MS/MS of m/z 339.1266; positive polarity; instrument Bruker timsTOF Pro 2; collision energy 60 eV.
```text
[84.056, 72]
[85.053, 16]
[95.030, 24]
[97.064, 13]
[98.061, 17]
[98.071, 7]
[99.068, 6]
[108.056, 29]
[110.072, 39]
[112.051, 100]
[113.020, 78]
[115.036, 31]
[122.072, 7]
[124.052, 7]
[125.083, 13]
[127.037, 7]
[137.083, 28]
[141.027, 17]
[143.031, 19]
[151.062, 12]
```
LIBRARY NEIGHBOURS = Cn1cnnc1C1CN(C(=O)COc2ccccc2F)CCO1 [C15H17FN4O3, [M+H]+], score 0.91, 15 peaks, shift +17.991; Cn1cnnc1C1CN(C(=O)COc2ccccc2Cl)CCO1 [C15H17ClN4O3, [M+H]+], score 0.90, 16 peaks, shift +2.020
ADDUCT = [M+H]+
CANDIDATE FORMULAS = C15H16F2N4O3 (+0.8 ppm), C13H21F2N2O4P (-4.1 ppm), C13H24ClN2O4P (+9.2 ppm); 73 CHNOPSFCl formulas within 10 ppm
FORMULA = C15H16F2N4O3
PRECURSOR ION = C15H17F2N4O3+
FRAGMENTS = 113.020 C6H3F2+; 110.072 C5H8N3+; 84.056 C3H6N3+
GROUPS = amide, benzene ring, morpholine, aryl fluoride
SMILES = Cn1cnnc1C1CN(C(=O)COc2ccc(F)c(F)c2)CCO1
